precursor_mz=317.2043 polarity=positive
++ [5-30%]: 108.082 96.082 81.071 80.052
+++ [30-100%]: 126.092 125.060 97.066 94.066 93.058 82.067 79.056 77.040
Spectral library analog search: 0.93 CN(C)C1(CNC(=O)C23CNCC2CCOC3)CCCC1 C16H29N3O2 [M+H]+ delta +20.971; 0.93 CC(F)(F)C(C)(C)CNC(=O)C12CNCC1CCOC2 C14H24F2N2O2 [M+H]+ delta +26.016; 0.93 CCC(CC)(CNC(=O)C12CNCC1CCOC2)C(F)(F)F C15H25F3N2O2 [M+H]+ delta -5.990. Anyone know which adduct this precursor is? [M+H]+. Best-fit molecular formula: C16H26F2N2O2. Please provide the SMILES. O=C(NCCC1CCC(F)(F)CC1)C12CNCC1CCOC2. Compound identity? rac-(3aR,7aR)-N-[2-(4,4-difluorocyclohexyl)ethyl]-octahydropyrano[3,4-c]pyrrole-3a-carboxamide. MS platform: Bruker timsTOF Pro 2. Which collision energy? 60 eV. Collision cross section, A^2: 177.9.
